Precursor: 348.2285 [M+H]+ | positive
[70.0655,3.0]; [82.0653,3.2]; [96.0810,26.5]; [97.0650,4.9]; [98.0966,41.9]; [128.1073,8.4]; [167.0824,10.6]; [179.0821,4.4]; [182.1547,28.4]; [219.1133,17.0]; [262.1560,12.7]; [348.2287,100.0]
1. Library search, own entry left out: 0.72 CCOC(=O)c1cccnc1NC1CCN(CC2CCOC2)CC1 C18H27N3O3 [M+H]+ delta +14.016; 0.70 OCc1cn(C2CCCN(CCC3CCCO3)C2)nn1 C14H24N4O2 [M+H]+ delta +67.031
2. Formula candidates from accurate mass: C19H29N3O3 (+1.0 ppm), C17H31F2N3S (+1.6 ppm), C17H34NO4P (-3.8 ppm), C12H26FN9O2 (+5.4 ppm), C14H27F2N7O (-9.5 ppm); 18 CHNOPSFCl formulas within 10 ppm
3. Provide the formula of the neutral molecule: C19H29N3O3
4. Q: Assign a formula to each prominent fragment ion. 262.1560 C14H20N3O2+; 219.1133 C12H15N2O2+; 182.1547 C11H20NO+; 167.0824 C8H11N2O2+; 128.1073 C7H14NO+; 98.0966 C6H12N+; 97.0650 C6H9O+; 96.0810 C6H10N+
5. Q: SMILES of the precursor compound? CC1OCCC1CN1CCC(Oc2ccc(C(=O)N(C)C)cn2)CC1
6. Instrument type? Bruker timsTOF Pro 2
7. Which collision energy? 20/40/60 eV combined
8. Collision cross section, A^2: 195.5
